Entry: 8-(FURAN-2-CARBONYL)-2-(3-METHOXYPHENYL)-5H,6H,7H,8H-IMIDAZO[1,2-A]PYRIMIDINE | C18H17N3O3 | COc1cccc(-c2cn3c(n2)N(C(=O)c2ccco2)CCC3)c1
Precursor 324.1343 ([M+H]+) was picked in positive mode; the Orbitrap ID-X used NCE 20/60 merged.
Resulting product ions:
  324.134:999 C18H18N3O3+
  281.116:27
  230.129:34 C13H16N3O+
  229.121:102
  228.113:377 C13H14N3O+
  213.090:32 C12H11N3O+
  201.089:23 C11H11N3O+
  174.079:51 C10H10N2O+
  95.012:258 C5H3O2+
